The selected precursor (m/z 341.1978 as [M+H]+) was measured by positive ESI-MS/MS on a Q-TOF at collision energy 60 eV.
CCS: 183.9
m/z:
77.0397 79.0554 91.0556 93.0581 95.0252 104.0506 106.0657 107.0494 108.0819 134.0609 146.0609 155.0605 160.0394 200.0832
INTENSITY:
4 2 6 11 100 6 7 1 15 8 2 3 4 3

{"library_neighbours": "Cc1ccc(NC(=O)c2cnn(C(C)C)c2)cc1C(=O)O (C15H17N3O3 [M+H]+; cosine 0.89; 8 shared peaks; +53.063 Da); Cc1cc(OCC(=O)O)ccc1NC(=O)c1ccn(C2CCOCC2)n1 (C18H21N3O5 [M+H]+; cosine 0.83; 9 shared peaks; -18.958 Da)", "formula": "C19H24N4O2", "diagnostic_ions": "77.0397 = phenyl", "smiles": "CNC(=O)c1cccc(NC(=O)c2cnn(C3CCCCC3)c2)c1C", "name": "1-cyclohexyl-N-[2-methyl-3-(methylcarbamoyl)phenyl]-1H-pyrazole-4-carboxamide"}
